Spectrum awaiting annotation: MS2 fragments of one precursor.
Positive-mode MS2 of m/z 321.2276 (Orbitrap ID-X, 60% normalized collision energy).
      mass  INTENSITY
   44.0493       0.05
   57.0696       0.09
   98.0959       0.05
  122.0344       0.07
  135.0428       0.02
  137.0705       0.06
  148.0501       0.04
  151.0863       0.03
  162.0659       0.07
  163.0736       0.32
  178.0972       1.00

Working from [M+H]+: M = 321.2276 - 1.0073 = 320.2203 Da.
7 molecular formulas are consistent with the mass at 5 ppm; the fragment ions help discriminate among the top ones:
C12H29ClN8 -0.1 ppm, 71%
C10H25FN10O +2.0 ppm, 29%
C17H28N4O2 -2.8 ppm, 99%
C15H27F3N4 +4.8 ppm, 11%
C10H28N10S -5.0 ppm, 11%
m/z 148.0501 -> C7H6N3O+ (from C17H28N4O2); no match within C12H29ClN8.
Looks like C17H28N4O2 is the answer: fragments fit, -2.8 ppm, RDBE 6.
Annotated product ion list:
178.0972 C9H12N3O+, loss of C8H17NO
163.0736 C8H9N3O+, loss of C9H20NO
162.0659 C8H8N3O+, loss of C9H21NO
122.0344 C5H4N3O+, loss of C12H25NO
57.0696 C4H9+, loss of C13H20N4O2; butyl cation
Candidate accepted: CCOCC1CCCN(C(=O)Nc2cnc(C(C)(C)C)nc2)C1, C17H28N4O2.
